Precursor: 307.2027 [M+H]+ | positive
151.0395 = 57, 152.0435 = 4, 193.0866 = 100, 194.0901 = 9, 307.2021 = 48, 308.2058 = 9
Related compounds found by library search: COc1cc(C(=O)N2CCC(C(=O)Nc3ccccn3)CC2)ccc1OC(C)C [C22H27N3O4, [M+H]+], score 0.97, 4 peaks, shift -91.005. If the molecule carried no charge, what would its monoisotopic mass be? 306.1943. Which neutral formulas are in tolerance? C10H26N8OS (+1.3 ppm), C17H26N2O3 (+3.5 ppm), C12H27ClN6O (+6.3 ppm); 15 CHNOPSFCl formulas within 10 ppm. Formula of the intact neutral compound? C17H26N2O3. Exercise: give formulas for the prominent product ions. 193.0866 C11H13O3+, 151.0395 C8H7O3+. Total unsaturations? 6. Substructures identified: amide, methoxy, secondary amine, benzene ring, pyrrolidine. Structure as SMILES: CNCC1CCN(C(=O)c2ccc(OC(C)C)c(OC)c2)C1. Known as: ({1-[3-methoxy-4-(propan-2-yloxy)benzoyl]pyrrolidin-3-yl}methyl)(methyl)amine. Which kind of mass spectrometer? Bruker timsTOF Pro 2. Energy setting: 20 eV.
